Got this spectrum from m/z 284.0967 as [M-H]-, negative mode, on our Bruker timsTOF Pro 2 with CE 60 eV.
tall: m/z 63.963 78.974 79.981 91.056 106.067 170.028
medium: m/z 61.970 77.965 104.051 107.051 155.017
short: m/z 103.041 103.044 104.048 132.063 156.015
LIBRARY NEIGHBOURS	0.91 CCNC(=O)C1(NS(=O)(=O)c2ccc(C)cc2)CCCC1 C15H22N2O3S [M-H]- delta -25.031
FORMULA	C13H19NO4S
RDBE	5
SMILES	Cc1ccc(S(=O)(=O)NC(CC(C)C)C(=O)O)cc1
NAME	4-methyl-2-(4-methylbenzenesulfonamido)pentanoic acid
